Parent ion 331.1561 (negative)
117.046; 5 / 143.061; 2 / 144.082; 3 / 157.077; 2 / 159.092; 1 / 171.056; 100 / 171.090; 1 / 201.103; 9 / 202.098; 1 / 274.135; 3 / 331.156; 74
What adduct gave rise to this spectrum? [M-H]-
Exact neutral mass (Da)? 332.1637
Elemental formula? C20H20N4O
Key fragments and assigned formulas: 201.103 C12H13N2O-; 171.056 C10H7N2O-; 144.082 C10H10N-; 117.046 C7H5N2-
Which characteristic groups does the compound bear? amide, nitrile, benzene ring, pyrazole
SMILES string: CC(c1cccc(C#N)c1)N(C)C(=O)CCc1[nH]nc2ccccc12
Can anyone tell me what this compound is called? N-[1-(3-cyanophenyl)ethyl]-3-(1H-indazol-3-yl)-N-methylpropanamide
Instrument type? Orbitrap ID-X
Which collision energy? NCE 20
